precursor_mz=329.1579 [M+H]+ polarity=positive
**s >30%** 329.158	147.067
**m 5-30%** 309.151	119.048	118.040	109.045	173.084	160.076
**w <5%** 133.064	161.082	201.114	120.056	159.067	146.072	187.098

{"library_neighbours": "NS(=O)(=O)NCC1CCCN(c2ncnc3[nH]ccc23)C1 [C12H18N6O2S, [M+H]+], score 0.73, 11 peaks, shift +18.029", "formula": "C18H18F2N4", "fragments": "309.151 C18H18FN4+, 147.067 C7H7N4+, 119.048 C6H5N3+", "diagnostic_ions": "109.045 = fluorobenzyl", "smiles": "C1(C(F)c2ccccc2F)CCN(c2ncnc3[nH]ccc23)CC1", "instrument": "Bruker timsTOF Pro 2", "collision_energy": "20/40/60 eV combined", "ccs": "179.3"}
